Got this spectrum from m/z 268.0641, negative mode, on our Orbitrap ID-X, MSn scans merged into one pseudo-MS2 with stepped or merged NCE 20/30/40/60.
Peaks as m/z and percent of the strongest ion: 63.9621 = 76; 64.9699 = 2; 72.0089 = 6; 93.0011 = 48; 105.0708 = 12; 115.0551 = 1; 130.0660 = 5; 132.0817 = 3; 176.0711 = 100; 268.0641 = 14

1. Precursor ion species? [M-H]-
2. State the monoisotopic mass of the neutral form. 269.0722
3. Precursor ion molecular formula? C12H14NO4S-
4. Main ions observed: 176.0711 C10H10NO2-, 105.0708 C8H9-, 93.0011 C2H5O2S-, 72.0089 C2H2NO2-, 63.9621 O2S-
5. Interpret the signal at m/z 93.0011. C2H5O2S-
6. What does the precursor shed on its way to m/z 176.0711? C2H4O2S
7. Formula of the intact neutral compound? C12H15NO4S
8. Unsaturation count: 6
9. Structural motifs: carboxylic acid, sulfonamide, benzene ring
10. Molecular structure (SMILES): c1cccc2c1CC(C(=O)O)N(S(=O)(=O)CC)C2
